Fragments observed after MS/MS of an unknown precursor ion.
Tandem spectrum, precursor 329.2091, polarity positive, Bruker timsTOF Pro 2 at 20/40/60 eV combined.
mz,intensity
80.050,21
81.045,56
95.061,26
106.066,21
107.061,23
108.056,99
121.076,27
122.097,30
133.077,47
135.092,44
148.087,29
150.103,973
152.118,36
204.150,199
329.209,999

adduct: [M+H]+
precursor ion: C17H25N6O+
formula: C17H24N6O
rdbe: 9
groups: lactam, tertiary amine, piperidine, pyrazole
smiles: n1ccc(C2CCCN(C3CCCN(c4cnn(C)c4)C3=O)C2)[nH]1
